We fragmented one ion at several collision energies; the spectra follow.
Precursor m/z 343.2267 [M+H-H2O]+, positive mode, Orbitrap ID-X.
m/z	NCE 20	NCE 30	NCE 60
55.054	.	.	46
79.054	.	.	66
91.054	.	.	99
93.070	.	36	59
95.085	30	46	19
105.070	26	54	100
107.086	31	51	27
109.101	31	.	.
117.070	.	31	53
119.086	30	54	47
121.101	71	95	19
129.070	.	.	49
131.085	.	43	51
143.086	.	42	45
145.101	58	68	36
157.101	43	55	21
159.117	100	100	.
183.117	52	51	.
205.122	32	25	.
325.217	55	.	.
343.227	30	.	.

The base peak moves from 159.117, C12H15+, at the lowest energy to 105.070, C8H9+, at the highest.
fragments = 325.217 C22H29O2+; 205.122 C13H17O2+; 183.117 C14H15+; 159.117 C12H15+; 157.101 C12H13+; 145.101 C11H13+; 143.086 C11H11+; 131.085 C10H11+
formula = C22H32O4
smiles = CC#CCC(C)C(O)C=CC1C(O)CC2CC(=CCCCC(=O)O)CC21
name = Iloprost
